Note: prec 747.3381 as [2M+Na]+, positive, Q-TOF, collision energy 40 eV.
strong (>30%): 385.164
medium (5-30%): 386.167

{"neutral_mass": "362.1743", "formula": "C21H22N4O2"}
